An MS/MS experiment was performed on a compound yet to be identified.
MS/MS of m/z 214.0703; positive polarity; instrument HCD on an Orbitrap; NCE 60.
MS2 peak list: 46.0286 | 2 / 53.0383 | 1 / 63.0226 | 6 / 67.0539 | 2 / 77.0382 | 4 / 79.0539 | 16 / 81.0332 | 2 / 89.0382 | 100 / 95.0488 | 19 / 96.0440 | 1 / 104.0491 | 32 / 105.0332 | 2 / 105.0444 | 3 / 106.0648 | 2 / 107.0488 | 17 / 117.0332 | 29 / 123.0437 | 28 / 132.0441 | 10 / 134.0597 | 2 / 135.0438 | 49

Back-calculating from [M+H]+, 214.0703 - 1.0073 yields a neutral mass of 213.0630 Da.
4 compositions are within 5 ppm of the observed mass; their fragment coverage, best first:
C9H11NO5 -3.3 ppm, 87%
C10H12FNOS +3.1 ppm, 75%
C5H7F4N5 -3.4 ppm, 49%
Only C9H11NO5 explains m/z 135.0438, assigning it to C8H7O2+; C10H12FNOS does not.
In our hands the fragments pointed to C9H11NO5: -3.3 ppm, RDBE 5.
Assigned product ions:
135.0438 C8H7O2+, loss of CH5NO3
123.0437 C7H7O2+, loss of C2H5NO3
117.0332 C8H5O+, loss of CH7NO4
107.0488 C7H7O+, loss of C2H5NO4
104.0491 C7H6N+, loss of C2H6O5
95.0488 C6H7O+, loss of C3H5NO4
89.0382 C7H5+, loss of C2H7NO5
Final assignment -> droxidopa, C9H11NO5, NC(C(=O)O)C(O)c1ccc(O)c(O)c1
